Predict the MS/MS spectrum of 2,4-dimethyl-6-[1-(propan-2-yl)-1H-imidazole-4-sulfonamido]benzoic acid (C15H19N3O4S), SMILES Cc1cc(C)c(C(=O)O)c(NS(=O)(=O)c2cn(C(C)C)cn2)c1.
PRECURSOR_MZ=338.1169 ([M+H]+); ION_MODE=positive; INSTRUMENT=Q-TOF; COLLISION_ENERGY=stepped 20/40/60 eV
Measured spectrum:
{91.0547, 4} C7H7+,
{118.0656, 3} C8H8N+,
{120.0576, 7},
{132.0814, 3} C9H10N+,
{147.0686, 15} C9H9NO+,
{159.0924, 9},
{160.0792, 6},
{187.0870, 6},
{198.0664, 2},
{199.0745, 11},
{213.0899, 10},
{214.0983, 60},
{256.1446, 18},
{278.0605, 5} C12H12N3O3S+,
{320.1071, 100} C15H18N3O3S+
